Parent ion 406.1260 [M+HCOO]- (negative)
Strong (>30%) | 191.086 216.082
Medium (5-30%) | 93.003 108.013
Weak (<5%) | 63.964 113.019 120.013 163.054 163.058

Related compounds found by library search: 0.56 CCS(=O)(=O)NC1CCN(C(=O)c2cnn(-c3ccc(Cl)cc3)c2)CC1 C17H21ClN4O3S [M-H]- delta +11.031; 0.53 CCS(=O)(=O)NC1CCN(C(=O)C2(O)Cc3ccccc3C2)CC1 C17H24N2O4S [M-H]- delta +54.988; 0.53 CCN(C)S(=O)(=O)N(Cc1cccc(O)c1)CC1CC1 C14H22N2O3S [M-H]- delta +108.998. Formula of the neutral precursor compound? C15H21F2N3O3S. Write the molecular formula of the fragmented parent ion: C16H22F2N3O5S-. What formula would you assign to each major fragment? 191.086 C7H15N2O2S-; 108.013 C2H6NO2S-; 93.003 C2H5O2S-. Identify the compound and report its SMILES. N(C(=O)NCc1ccc(F)cc1F)C1CCN(S(=O)(=O)CC)CC1. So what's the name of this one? 1-[(2,4-difluorophenyl)methyl]-3-[1-(ethanesulfonyl)piperidin-4-yl]urea. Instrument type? Bruker timsTOF Pro 2. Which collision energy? 40 eV. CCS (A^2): 191.4.
